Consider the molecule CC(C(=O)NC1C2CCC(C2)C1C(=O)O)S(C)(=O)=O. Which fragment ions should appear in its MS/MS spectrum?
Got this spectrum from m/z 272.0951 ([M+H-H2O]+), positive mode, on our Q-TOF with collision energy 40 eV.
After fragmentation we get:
77.039 -> 80; 91.055 -> 132; 93.034 -> 916; 93.071 -> 139; 110.097 -> 86; 121.065 -> 1000; 138.092 -> 48; 139.076 -> 40; 165.115 -> 27
